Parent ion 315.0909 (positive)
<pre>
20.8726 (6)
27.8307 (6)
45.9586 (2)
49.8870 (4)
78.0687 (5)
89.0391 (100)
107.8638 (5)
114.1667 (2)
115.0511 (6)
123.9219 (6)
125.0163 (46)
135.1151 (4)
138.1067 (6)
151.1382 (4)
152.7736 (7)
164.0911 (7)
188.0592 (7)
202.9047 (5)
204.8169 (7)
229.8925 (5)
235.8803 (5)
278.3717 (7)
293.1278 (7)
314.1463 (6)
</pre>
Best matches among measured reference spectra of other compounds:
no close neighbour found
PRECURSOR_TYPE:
[M+H]+
Formula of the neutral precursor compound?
C14H16ClFN2O3
Annotate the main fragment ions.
115.0511 C4H7N2O2+, 89.0391 C7H5+
What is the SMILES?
c1cc(OC)c(CC(=O)N2CC(F)CC2C(N)=O)cc1Cl
Proposed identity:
(2S,4R)-1-[2-(5-chloro-2-methoxyphenyl)acetyl]-4-fluoropyrrolidine-2-carboxamide
Instrument:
Bruker timsTOF Pro 2
CE:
60 eV
Collision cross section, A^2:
231.6
